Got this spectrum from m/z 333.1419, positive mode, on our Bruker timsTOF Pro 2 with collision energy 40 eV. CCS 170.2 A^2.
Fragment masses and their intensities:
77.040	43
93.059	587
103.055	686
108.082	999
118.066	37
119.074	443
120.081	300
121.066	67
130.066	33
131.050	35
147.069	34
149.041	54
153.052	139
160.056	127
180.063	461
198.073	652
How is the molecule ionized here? [M+H]+
Give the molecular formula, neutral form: C18H18F2N2O2
2D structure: CN(C(=O)C(Cc1ccccc1)NC(=O)C(F)F)c1ccccc1
